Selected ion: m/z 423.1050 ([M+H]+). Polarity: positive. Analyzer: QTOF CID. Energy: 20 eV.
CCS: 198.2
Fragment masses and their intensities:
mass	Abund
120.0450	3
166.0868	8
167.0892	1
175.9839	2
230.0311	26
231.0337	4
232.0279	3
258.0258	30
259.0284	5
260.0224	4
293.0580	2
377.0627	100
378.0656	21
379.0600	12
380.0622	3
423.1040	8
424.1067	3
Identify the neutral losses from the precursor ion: C2H6O (ethanol) to 377.0627. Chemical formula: C19H22N2O5S2. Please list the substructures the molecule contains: ester, amide, sulfonamide, benzene ring, piperidine, thiophene. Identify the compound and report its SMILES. c1cccc(C(=O)OCC)c1NC(=O)C1CCCN(S(=O)(=O)c2cccs2)C1.
